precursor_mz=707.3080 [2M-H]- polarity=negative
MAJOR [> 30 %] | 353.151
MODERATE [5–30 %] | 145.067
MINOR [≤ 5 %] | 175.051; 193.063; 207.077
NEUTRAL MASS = 354.1580
FORMULA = C20H22N2O4
FRAGMENTS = 353.151 C20H21N2O4-; 207.077 C10H11N2O3-; 145.067 C10H9O-
GROUPS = amide; phenol; methoxy; benzene ring
SMILES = COc1ccccc1C(=O)NCC(=O)NC1CCCc2c(O)cccc21
INSTRUMENT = Bruker timsTOF Pro 2
COLLISION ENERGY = 20/40/60 eV combined
CCS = 251.5
